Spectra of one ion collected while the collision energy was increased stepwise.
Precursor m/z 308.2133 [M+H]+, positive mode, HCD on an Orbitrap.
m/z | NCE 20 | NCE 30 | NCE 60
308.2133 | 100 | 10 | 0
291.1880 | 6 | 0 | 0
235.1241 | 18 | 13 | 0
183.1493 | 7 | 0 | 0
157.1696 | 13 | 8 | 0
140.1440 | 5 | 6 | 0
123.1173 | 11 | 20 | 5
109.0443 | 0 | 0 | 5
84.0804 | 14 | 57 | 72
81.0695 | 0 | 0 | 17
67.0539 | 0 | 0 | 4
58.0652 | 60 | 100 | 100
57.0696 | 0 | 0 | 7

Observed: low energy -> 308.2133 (C17H27FN3O+) base peak; high energy -> 58.0652 (C3H8N+) base peak.
Can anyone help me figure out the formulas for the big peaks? 235.1241 C13H16FN2O+; 157.1696 C9H21N2+; 123.1173 C9H15+; 84.0804 C5H10N+; 81.0695 C6H9+; 58.0652 C3H8N+. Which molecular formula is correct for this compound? C17H26FN3O. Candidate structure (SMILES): CC1(C)CC(NC(=O)NCc2cccc(F)c2)CC(C)(C)N1.
